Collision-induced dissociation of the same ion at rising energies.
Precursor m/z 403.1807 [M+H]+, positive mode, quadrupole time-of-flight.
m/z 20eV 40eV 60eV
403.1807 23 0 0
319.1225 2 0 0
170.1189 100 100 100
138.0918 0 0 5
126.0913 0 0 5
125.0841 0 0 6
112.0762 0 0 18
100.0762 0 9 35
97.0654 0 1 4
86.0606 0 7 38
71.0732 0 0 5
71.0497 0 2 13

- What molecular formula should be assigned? C20H26N4O3S
- Molecular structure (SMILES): Cc1ccc(CNC(=O)c2nnc(CN3CCOC4(CCCOC4)C3)s2)cc1
- Best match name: 5-({1,8-dioxa-4-azaspiro[5.5]undecan-4-yl}methyl)-N-[(4-methylphenyl)methyl]-1,3,4-thiadiazole-2-carboxamide
